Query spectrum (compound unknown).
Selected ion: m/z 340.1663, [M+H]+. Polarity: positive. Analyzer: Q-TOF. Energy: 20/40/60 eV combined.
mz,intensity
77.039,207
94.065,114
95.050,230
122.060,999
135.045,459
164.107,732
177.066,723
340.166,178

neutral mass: 339.1583
precursor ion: C19H22N3O3+
fragments: 177.066 C9H9N2O2+; 164.107 C10H14NO+; 122.060 C7H8NO+; 95.050 C6H7O+; 77.039 C6H5+
diagnostic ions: 77.039 = phenyl
formula: C19H21N3O3
rdbe: 11
groups: methoxy, aniline nitrogen, benzene ring
smiles: c1cccc(OC(C)C)c1NCc1nnc(-c2ccccc2OC)o1
